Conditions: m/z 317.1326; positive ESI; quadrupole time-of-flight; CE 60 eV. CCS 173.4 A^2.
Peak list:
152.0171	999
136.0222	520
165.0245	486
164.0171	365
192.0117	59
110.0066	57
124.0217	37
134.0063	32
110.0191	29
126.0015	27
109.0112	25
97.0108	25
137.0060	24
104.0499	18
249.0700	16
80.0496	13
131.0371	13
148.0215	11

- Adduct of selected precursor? [M+H]+
- Candidate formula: C17H20N2O2S
- Putative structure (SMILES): CC(C1CC1)N(C(=O)Cn1ccc(=O)c2sccc21)C1CC1
- Compound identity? N-cyclopropyl-N-(1-cyclopropylethyl)-2-{7-oxo-4H,7H-thieno[3,2-b]pyridin-4-yl}acetamide
